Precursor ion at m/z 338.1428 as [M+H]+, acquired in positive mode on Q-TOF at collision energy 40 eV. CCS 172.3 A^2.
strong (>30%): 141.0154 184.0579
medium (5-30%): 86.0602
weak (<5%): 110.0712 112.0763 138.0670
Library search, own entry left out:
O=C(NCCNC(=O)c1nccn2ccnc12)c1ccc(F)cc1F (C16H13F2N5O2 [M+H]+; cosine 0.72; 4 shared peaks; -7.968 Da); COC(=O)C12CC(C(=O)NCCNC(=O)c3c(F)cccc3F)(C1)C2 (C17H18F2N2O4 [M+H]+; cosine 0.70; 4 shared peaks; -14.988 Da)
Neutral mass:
337.1350
State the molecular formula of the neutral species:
C15H17F2N5O2
Fragmentation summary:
184.0579 C9H8F2NO+; 141.0154 C7H3F2O+; 86.0602 C4H8NO+
Structural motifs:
amide; benzene ring; aryl fluoride
Annotated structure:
O=C(CCCn1cncn1)NCCNC(=O)c1ccc(F)cc1F
